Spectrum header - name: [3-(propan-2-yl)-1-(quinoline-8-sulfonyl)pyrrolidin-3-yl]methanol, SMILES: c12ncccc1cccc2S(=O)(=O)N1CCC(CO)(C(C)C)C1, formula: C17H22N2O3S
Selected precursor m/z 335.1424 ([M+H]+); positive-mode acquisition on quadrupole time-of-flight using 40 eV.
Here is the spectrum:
82.0661 / 10, 110.0972 / 51, 112.1129 / 11, 124.1129 / 8, 128.0503 / 100, 130.0658 / 12, 142.1234 / 26, 146.0606 / 8, 176.0173 / 14, 192.0120 / 37, 335.1433 / 7
